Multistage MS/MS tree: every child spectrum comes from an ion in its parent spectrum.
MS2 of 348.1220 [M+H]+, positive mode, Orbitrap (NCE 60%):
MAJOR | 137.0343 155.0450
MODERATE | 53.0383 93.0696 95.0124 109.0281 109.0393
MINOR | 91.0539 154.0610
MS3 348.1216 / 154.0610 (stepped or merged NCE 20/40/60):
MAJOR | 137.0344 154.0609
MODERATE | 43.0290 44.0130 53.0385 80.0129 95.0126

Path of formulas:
C16H19ClN5O2+, minus C10H11ClN2 gives C6H8N3O2+
- Chemical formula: C16H18ClN5O2
- Give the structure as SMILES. Cn1nc(C(=O)N2C3CCC2CC(n2cc(Cl)cn2)C3)ccc1=O
